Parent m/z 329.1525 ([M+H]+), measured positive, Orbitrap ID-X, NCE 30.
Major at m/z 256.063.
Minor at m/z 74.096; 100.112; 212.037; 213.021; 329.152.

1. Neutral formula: C15H24N2O4S
2. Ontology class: Benzene and substituted derivatives / Benzenesulfonyl compounds
3. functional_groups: amide, sulfone, methoxy, tertiary amine, benzene ring
4. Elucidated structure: CCN(CC)CCNC(=O)c1cc(S(C)(=O)=O)ccc1OC
5. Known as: tiapride
